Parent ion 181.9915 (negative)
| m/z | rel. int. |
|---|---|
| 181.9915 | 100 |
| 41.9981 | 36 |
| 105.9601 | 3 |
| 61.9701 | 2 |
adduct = [M-H]-
candidate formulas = C5H7F2NS2 (-0.1 ppm), C7H5NO3S (-1.3 ppm), C4H3F2NO5 (+4.6 ppm)
formula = C7H5NO3S
rdbe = 6
smiles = O=C1NS(=O)(=O)c2ccccc21
name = saccharin
instrument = Orbitrap ID-X
collision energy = merged NCE 20/45/60
